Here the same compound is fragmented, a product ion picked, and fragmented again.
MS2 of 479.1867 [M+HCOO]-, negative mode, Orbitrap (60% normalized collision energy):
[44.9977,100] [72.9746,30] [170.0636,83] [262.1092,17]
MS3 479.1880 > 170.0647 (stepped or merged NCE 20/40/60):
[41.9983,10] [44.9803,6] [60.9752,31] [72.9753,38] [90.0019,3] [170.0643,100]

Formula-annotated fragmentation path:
C24H27N6O3S- -(C16H15N5O2)-> C8H12NOS-
FORMULA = C23H26N6OS
SMILES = Cc1ccc(-c2cc3c4nnc(SCC(=O)NC5CCCCC5)n4ccn3n2)cc1C
NAME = N-CYCLOHEXYL-2-{[9-(3,4-DIMETHYLPHENYL)PYRAZOLO[1,5-A][1,2,4]TRIAZOLO[3,4-C]PYRAZIN-3-YL]SULFANYL}ACETAMIDE
